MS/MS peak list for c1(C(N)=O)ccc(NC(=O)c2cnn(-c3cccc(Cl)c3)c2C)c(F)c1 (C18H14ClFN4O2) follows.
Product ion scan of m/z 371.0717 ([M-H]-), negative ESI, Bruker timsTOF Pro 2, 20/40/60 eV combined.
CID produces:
[
371.072, 100 = C18H13ClFN4O2-
351.066, 96 = C18H12ClN4O2-
241.072, 6 = C12H9N4O2-
200.046, 7
191.038, 44 = C10H8ClN2-
182.036, 2 = C10H4N3O-
153.047, 58
135.037, 15 = C7H4FN2-
126.012, 16
110.041, 46 = C6H5FN-
90.035, 3 = C6H4N-
]
Collision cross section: 192.0
